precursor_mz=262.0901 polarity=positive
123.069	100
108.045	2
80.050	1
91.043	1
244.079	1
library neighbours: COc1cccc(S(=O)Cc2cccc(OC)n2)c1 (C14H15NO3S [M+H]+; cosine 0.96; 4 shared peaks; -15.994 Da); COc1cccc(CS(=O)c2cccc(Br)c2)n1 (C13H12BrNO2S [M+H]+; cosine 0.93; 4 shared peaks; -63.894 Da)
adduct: [M+H]+
candidate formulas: C14H15NO2S (+1.8 ppm), C8H17F2NO4S (-6.9 ppm), C6H11F4N5O2 (-7.9 ppm); 20 CHNOPSFCl formulas within 10 ppm
formula: C14H15NO2S
fragments: 123.069 C7H9NO+
smiles: COc1cccc(CS(=O)c2ccc(C)cc2)n1
instrument: Bruker timsTOF Pro 2
collision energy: 20 eV
ccs: 153.9
